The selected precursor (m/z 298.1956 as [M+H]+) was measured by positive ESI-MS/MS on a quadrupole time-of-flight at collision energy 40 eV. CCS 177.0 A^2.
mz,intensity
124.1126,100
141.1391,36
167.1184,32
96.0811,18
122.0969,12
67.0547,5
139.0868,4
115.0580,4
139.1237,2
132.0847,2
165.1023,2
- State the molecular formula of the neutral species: C15H27N3OS
- Give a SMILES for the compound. CSC1CCC(NC(=O)NC2CCN3CCCCC23)C1
